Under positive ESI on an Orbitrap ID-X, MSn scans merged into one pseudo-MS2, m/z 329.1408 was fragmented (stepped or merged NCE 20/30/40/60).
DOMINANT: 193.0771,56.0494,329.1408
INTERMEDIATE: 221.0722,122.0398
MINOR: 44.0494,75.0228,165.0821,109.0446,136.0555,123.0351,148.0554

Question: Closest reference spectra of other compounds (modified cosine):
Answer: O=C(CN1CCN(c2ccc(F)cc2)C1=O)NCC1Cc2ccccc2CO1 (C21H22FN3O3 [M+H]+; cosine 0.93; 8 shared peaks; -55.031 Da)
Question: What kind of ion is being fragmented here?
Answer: [M+H]+
Question: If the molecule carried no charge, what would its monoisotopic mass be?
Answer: 328.1336
Question: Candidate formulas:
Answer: C17H17FN4O2 (-0.1 ppm), C10H25N4O4PS (+0.3 ppm), C18H21N2O2P (-1.6 ppm), C16H24O5S (-2.8 ppm), C14H18F2N4O3 (-3.6 ppm); 27 CHNOPSFCl formulas within 5 ppm
Question: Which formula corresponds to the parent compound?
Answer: C17H17FN4O2
Question: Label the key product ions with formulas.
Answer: 221.0722 C11H10FN2O2+; 193.0771 C10H10FN2O+; 165.0821 C9H10FN2+; 122.0398 C7H5FN+; 109.0446 C7H6F+; 75.0228 C6H3+; 56.0494 C3H6N+; 44.0494 C2H6N+
Question: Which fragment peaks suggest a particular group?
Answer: 109.0446 = fluorobenzyl
Question: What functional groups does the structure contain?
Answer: amide, urea, benzene ring, pyridine, aryl fluoride
Question: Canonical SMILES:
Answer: c1cccc(CNC(=O)CN2CCN(c3ccc(F)cc3)C2=O)n1
